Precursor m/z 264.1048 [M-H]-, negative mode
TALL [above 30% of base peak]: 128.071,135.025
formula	C14H16FNO3
fragments	135.025 C8H4FO-, 128.071 C6H10NO2-
groups	carboxylic acid; amide; benzene ring; piperidine; aryl fluoride
name	1-[2-(4-fluorophenyl)acetyl]piperidine-2-carboxylic acid
smiles	O=C(O)C1CCCCN1C(=O)Cc1ccc(F)cc1
instrument	Bruker timsTOF Pro 2
collision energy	60 eV
ccs	162.6
